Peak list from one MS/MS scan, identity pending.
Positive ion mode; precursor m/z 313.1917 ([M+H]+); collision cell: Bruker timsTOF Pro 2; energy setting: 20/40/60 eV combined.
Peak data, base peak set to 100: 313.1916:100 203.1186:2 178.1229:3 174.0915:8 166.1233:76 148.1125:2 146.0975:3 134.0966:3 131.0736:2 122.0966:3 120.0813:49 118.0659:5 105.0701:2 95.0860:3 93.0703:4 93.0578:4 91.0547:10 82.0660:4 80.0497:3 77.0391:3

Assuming [M+H]+, what neutral mass results? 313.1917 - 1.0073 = 312.1844 Da.
Candidates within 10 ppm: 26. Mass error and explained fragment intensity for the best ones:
C16H25FN2O3 -1.6 ppm, 95%
C19H24N2O2 +2.1 ppm, 100%
C14H25ClN6 +4.8 ppm, 60%
C12H21FN8O +7.0 ppm, 100%
C16H28N2O2S -8.7 ppm, 95%
Tied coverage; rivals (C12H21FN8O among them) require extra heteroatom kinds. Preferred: C19H24N2O2, +2.1 ppm, RDBE 9.
Peak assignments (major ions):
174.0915 C11H12NO+, loss of C8H13NO
166.1233 C10H16NO+, loss of C9H9NO
120.0813 C8H10N+, loss of C11H15NO2
118.0659 C8H8N+, loss of C11H17NO2
91.0547 C7H7+, loss of C12H18N2O2
Putative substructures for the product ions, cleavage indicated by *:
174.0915 *C1CCN(c2ccc(C)cc2)C1=O
166.1233 *CC(*)N1CC2C3CCC(O3)C2C1
120.0813 *CN(*)c1ccc(C)cc1
118.0659 *CN(*)c1ccc(C)cc1
The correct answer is 1-(4-methylphenyl)-3-{10-oxa-4-azatricyclo[5.2.1.0,2,6]decan-4-yl}pyrrolidin-2-one, C19H24N2O2, SMILES Cc1ccc(N2CCC(N3CC4C5CCC(O5)C4C3)C2=O)cc1.
